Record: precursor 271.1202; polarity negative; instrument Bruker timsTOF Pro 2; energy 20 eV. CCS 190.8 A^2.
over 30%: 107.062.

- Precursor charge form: [M-H]-
- Formulas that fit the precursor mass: C14H16N4O2 (+0.6 ppm), C10H21FO7 (+1.3 ppm), C13H20O6 (+5.5 ppm), C12H21N2O3P (-5.5 ppm), C6H21ClN8S (-8.7 ppm); 21 CHNOPSFCl formulas within 10 ppm
- Neutral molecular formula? C14H16N4O2
- MS2 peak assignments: 107.062 C6H7N2-
- Structural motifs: methoxy, urea, pyridine
- Elucidated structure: COc1ncccc1CNC(=O)Nc1ccncc1C
